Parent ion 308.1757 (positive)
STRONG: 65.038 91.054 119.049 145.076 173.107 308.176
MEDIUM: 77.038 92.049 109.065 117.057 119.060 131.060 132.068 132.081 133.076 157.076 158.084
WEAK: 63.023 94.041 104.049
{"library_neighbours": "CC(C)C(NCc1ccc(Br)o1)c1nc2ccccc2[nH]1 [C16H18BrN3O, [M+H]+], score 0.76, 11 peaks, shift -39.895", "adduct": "[M+H]+", "neutral_mass": "307.1685", "formula": "C19H21N3O", "precursor_ion": "C19H22N3O+", "groups": "amide; benzene ring; imidazole", "smiles": "CCCn1c(CNC(=O)c2cccc(C)c2)nc2ccccc21", "instrument": "Orbitrap ID-X, MSn scans merged into one pseudo-MS2", "collision_energy": "NCE 20/40/45/60 merged"}
